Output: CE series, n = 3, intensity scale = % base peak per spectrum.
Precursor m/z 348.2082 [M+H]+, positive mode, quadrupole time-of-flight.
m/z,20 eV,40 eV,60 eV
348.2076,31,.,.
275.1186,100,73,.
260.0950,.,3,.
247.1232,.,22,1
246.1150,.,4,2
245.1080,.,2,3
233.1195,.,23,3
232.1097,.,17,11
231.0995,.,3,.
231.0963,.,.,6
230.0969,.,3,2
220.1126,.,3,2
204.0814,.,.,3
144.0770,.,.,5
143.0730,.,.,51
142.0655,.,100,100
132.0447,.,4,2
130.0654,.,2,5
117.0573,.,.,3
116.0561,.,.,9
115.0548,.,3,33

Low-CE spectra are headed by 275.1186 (C18H15N2O+); high-CE spectra are headed by 142.0655 (C10H8N+).
Formula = C22H25N3O
Smiles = Cc1ccc(NCc2cnc3ccccc3c2)cc1C(=O)N(C)C(C)C
